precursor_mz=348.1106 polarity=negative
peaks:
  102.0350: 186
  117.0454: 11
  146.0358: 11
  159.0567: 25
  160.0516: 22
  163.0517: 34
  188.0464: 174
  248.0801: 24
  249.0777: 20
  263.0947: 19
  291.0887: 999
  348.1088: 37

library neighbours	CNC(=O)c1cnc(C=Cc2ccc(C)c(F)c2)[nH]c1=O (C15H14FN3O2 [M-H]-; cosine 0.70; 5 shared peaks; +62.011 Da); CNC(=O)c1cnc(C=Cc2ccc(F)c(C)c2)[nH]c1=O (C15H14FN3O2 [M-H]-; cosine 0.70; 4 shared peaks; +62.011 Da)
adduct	[M-H]-
neutral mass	349.1175
candidate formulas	C18H15N5O3 (+1.1 ppm), C10H16F5N5O3 (+1.6 ppm), C16H17F2N5S (+1.7 ppm), C13H24ClF3NO2P (-1.9 ppm), C10H25ClN3O6P (+2.7 ppm); 77 CHNOPSFCl formulas within 10 ppm
formula	C18H15N5O3
rdbe	14
smiles	Cc1nnc(-c2ccc(C(=O)Nc3ncnc4oc(C)c(C)c34)cc2)o1
name	N-{5,6-dimethylfuro[2,3-d]pyrimidin-4-yl}-4-(5-methyl-1,3,4-oxadiazol-2-yl)benzamide
instrument	Bruker timsTOF Pro 2
collision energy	40 eV
ccs	190.1
